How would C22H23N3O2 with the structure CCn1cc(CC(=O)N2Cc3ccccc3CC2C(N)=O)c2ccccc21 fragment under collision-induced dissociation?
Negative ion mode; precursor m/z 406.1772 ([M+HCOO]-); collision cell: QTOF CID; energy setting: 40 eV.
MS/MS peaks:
strong (>30%): 175.088 [C10H11N2O-]
medium (5-30%): 130.067 [C9H8N-] 132.081 [C9H10N-] 155.037 [C10H5NO-] 158.063 [C10H8NO-] 184.077 [C12H10NO-] 201.069 [C11H9N2O2-]
weak (<5%): 116.050 [C8H6N-] 144.044 [C9H6NO-] 158.079 335.030
CCS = 195.9
